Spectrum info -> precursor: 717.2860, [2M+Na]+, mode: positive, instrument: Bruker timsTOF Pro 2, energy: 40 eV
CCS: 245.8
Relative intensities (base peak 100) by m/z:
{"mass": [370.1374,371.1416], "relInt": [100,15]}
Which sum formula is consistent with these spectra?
C17H21N3O5
Which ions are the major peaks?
370.1374 C17H21N3NaO5+
